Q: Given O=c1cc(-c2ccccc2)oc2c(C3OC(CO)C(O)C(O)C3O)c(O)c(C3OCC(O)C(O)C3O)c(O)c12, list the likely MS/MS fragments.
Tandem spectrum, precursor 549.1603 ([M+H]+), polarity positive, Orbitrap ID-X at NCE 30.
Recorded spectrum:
495.128	221
483.128	66
477.119	113
465.118	278
459.110	65
447.106	111
429.100	75
417.097	158
411.107	898
393.097	999
375.086	537
363.086	602
345.076	120
339.086	142
333.075	215
321.076	146
309.076	408
291.065	130
279.065	112
